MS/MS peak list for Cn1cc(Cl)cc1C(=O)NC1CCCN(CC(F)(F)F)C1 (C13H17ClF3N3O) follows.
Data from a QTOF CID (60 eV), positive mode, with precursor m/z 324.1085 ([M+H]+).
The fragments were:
#Product m/z	Relative (%)	assignment
142.006	100	C6H5ClNO+
114.011	54	C5H5ClN+
87.000	42
78.035	33
110.022	25	C3H3F3N+
138.053	12	C5H7F3N+
166.085	10	C7H11F3N+
83.011	7	C2H2F3+
112.037	5	C3H5F3N+
72.985	5
111.995	4	C5H3ClN+
92.031	3	C3H4F2N+
